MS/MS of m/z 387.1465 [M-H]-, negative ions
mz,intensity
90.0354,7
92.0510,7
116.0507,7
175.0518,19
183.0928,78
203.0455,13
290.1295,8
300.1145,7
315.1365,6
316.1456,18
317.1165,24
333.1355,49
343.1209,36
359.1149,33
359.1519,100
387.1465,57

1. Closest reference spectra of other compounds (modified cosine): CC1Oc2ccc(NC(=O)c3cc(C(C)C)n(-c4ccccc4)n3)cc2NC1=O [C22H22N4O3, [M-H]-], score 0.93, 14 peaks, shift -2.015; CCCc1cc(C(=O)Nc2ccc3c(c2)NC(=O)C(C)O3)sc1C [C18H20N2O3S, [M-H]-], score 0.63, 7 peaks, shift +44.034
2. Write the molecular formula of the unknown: C22H20N4O3
3. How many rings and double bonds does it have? 15
4. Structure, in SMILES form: CC1Oc2ccc(NC(=O)c3cc(C4CC4)nn3-c3ccccc3)cc2NC1=O
5. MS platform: Bruker timsTOF Pro 2
6. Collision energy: 40 eV
7. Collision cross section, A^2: 200.7
